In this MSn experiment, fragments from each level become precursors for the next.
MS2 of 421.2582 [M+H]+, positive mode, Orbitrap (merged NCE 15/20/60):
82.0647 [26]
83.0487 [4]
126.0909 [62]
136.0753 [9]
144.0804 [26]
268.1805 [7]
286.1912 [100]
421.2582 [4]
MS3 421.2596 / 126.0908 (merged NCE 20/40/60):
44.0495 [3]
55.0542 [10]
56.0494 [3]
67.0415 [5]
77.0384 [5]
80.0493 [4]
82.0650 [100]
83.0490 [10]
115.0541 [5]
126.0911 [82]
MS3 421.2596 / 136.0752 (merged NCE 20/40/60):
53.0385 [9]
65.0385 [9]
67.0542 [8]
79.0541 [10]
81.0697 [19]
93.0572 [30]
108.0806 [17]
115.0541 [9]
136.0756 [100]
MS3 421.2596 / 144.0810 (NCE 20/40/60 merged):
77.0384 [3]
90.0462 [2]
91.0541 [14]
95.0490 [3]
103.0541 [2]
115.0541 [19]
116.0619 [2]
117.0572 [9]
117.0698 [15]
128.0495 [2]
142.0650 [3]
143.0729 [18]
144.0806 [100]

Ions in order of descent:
C25H33N4O2+, minus C18H21N3O gives C7H12NO+
C25H33N4O2+, minus C17H23N3O gives C8H10NO+
C25H33N4O2+, minus C15H23N3O2 gives C10H10N+
MolecularFormula: C25H32N4O2
Give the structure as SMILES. Cc1[nH]c(C(=O)N2CCC(CC(=O)NCCc3c[nH]c4ccccc34)CC2)c(C)c1C
